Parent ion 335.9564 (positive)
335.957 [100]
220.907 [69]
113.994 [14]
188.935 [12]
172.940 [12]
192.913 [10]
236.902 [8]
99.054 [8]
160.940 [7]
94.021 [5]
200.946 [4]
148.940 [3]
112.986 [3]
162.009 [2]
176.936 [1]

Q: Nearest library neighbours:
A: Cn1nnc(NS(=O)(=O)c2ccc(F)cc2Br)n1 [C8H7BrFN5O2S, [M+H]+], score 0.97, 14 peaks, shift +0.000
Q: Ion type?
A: [M+H]+
Q: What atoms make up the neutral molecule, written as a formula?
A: C8H7BrFN5O2S
Q: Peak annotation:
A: 236.902 C6H3BrFO2S+, 220.907 C6H3BrFOS+, 192.913 C5H3BrFS+, 172.940 C6H3BrF+, 113.994 C5H3FS+
Q: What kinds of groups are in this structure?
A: sulfonamide, benzene ring, aryl fluoride, aryl bromide
Q: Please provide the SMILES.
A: Cn1nnc(NS(=O)(=O)c2ccc(Br)cc2F)n1
Q: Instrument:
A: Bruker timsTOF Pro 2
Q: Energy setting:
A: stepped 20/40/60 eV
Q: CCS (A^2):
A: 158.8
